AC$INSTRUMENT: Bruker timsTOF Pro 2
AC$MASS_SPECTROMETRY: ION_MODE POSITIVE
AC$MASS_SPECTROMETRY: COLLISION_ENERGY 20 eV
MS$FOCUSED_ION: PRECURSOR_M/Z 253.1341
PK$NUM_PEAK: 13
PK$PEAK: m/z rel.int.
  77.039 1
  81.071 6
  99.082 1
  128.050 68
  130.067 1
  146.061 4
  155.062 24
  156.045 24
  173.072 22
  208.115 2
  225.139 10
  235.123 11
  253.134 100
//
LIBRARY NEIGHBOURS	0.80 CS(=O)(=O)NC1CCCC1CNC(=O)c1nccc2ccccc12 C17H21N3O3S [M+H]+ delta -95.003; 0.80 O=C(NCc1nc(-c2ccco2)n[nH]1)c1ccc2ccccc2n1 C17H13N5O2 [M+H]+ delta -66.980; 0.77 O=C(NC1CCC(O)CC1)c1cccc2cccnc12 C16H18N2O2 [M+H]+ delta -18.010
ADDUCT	[M+H-CH3OH]+
NEUTRAL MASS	284.1525
CANDIDATE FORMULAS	C17H20N2O2 (+2.0 ppm), C16H25ClO2 (-4.5 ppm), C14H24N2O2S (-9.9 ppm); 23 CHNOPSFCl formulas within 10 ppm
FORMULA	C17H20N2O2
SMILES	COC1(C(C)NC(=O)c2nccc3ccccc23)CCC1
